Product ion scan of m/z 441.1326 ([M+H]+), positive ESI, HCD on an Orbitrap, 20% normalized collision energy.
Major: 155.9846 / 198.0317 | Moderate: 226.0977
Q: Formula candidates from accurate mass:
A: C21H21FN6S2 (0.0 ppm), C22H21ClN4O4 (+0.4 ppm), C14H25ClN6O6S (+1.9 ppm), C17H30Cl2N4OS2 (+3.4 ppm), C21H26Cl2N2O4 (-3.7 ppm); 142 CHNOPSFCl formulas within 5 ppm
Q: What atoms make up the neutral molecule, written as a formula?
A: C22H21ClN4O4
Q: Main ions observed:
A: 226.0977 C13H12N3O+
Q: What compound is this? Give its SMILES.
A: c1(OC(C)C)ncc(-c2nc(-c3cccc4c3ccn4CCCC(=O)O)no2)cc1Cl
